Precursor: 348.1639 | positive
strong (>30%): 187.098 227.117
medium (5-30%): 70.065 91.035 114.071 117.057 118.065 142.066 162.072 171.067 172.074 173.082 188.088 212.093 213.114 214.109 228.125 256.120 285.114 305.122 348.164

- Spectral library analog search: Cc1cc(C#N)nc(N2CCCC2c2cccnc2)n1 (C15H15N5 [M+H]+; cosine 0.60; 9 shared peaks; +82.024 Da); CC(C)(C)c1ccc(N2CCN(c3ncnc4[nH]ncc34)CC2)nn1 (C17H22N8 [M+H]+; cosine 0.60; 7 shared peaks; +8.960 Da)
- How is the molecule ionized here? [M+H]+
- Monoisotopic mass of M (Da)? 347.1558
- Anyone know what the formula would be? C17H19F2N5O
- Main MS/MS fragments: 305.122 C15H15F2N4O+, 256.120 C13H14N5O+, 214.109 C11H12N5+, 187.098 C10H11N4+, 173.082 C9H9N4+, 162.072 C7H10F2NO+, 142.066 C7H9FNO+, 70.065 C4H8N+
- RDB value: 10
- Key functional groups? amide, pyridine, piperazine, pyrazole
- Compound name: 2,2-difluoro-1-{4-[3-(pyridin-3-yl)-1H-pyrazol-5-yl]piperazin-1-yl}pent-4-en-1-one
- Which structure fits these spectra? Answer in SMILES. C=CCC(F)(F)C(=O)N1CCN(c2cc(-c3cccnc3)[nH]n2)CC1
- MS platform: Orbitrap ID-X
- Energy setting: 45% (normalized)
